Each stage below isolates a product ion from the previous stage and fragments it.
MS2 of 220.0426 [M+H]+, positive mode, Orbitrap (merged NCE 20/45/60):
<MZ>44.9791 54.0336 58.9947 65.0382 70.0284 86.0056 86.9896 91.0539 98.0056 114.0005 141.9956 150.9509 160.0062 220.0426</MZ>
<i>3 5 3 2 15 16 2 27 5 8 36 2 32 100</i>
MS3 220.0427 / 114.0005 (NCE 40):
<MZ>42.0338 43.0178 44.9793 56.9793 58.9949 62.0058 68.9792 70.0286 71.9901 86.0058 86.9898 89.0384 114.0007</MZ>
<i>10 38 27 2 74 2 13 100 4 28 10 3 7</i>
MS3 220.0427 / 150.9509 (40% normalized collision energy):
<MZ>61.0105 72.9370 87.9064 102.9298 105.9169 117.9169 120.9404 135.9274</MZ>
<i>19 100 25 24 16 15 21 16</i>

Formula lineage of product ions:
C11H10NO2S+, minus C7H6O gives C4H4NOS+
Chemical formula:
C11H9NO2S
Assigned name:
2-benzyl-1,3-thiazole-5-carboxylic acid
Canonical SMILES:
c1ccccc1Cc1ncc(C(=O)O)s1
